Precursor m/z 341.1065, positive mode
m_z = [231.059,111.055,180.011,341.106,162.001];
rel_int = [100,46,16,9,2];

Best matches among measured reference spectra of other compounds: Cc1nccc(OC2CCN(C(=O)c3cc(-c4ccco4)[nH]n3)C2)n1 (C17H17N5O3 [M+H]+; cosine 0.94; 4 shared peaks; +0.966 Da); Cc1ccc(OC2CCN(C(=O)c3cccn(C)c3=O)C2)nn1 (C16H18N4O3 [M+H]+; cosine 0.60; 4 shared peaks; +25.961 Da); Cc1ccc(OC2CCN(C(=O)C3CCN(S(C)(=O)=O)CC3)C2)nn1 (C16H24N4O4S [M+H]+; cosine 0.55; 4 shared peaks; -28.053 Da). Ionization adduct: [M+H]+. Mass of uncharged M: 340.0994. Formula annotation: C17H16N4O2S. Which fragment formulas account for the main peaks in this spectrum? 231.059 C12H11N2OS+; 111.055 C5H7N2O+. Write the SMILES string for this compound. Cc1nccc(OC2CCN(C(=O)c3nc4ccccc4s3)C2)n1. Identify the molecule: 2-{3-[(2-methylpyrimidin-4-yl)oxy]pyrrolidine-1-carbonyl}-1,3-benzothiazole. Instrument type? Orbitrap ID-X. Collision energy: NCE 20%.
